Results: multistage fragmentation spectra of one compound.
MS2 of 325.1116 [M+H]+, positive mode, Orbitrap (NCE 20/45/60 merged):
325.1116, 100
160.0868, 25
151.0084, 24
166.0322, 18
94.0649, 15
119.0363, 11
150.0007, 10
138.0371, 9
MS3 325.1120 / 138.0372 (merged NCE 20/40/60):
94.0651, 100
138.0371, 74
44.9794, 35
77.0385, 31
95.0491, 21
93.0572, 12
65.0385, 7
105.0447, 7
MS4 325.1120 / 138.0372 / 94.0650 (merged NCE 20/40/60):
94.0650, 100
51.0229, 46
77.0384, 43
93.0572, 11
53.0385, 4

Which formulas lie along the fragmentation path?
C17H17N4OS+, minus C10H9N3O gives C7H8NS+, minus CS gives C6H8N+
What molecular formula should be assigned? C17H16N4OS
Identify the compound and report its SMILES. CSc1ccccc1NC(=O)c1ccc2nc(C3CC3)cn2n1
